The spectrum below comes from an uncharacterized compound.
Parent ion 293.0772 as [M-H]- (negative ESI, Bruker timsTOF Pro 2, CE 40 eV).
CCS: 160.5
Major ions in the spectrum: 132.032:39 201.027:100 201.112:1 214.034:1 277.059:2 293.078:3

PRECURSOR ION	C12H8F3N6-
FRAGMENTS	132.032 C5H2N5-
FORMULA	C12H9F3N6
GROUPS	pyridine; imidazole; pyrimidine; trifluoromethyl
SMILES	FC(F)(F)c1nc(NCc2cccnc2)c2nc[nH]c2n1
